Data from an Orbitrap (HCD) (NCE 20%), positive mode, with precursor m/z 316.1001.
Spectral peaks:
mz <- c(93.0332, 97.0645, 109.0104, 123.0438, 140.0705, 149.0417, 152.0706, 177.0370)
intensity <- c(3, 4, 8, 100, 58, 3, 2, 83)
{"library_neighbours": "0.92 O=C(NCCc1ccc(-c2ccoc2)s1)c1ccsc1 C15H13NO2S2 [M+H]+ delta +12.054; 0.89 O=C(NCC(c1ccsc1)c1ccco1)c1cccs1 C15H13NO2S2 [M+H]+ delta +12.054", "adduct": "[M+H]+", "formula": "C17H17NO3S", "fragments": "177.0370 C10H9OS+; 140.0705 C7H10NO2+; 123.0438 C7H7O2+", "groups": "amide; furan; thiophene", "smiles": "Cc1cc(C(=O)NCC(c2ccsc2)c2ccco2)c(C)o1", "name": "N-[2-(furan-2-yl)-2-(thiophen-3-yl)ethyl]-2,5-dimethylfuran-3-carboxamide"}
